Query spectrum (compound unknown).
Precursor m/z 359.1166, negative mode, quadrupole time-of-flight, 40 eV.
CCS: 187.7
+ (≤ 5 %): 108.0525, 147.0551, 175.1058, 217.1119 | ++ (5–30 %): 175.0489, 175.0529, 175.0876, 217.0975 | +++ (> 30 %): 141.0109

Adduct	[M-H]-
Neutral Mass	360.1241
Formula	C19H21ClN2O3
Rdbe	10
Groups	amide; benzene ring; aryl chloride
Smiles	CC(=O)Nc1ccc(NC(=O)CCCOc2ccc(Cl)cc2C)cc1
